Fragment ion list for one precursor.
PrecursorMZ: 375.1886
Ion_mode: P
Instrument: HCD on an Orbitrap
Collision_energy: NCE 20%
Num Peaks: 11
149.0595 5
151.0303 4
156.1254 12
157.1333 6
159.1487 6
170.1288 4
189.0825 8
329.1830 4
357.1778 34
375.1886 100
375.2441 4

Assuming [M+H]+, subtracting the adduct gives 375.1886 - 1.0073 = 374.1813 Da for the neutral.
5 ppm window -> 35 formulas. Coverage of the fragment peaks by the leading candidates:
C16H22N8O3 -0.4 ppm, 85%
C18H25F3N2O3 -1.1 ppm, 95%
C13H23FN8O4 -3.5 ppm, 90%
The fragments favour C18H25F3N2O3 (-1.1 ppm; RDBE 6).
The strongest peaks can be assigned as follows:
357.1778 C18H24F3N2O2+, loss of water (H2O)
329.1830 C17H24F3N2O+, loss of CH2O2
159.1487 C8H19N2O+, loss of C10H7F3O2
157.1333 C8H17N2O+, loss of C10H9F3O2
156.1254 C8H16N2O+, loss of C10H10F3O2
149.0595 C9H9O2+, loss of C9H17F3N2O
Fragment-to-structure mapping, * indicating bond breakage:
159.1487 *N1CCN(CC(C)O)C(C)C1
157.1333 *N1CCN(CC(C)O)C(C)C1
156.1254 *N1CCN(CC(C)O)C(C)C1
149.0595 *C(=O)C(C)(O)c1ccccc1*
Answer: C18H25F3N2O3, CC(O)CN1CCN(C(=O)C(C)(O)c2ccccc2C(F)(F)F)CC1C
